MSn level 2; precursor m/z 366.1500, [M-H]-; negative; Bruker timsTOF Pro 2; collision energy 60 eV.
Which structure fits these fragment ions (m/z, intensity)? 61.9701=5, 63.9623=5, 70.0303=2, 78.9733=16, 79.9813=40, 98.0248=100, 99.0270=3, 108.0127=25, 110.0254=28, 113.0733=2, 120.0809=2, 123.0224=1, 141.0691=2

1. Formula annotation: C17H25N3O4S
2. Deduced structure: CCS(=O)(=O)NCCNC(=O)C1CC(=O)N(c2cccc(C)c2C)C1
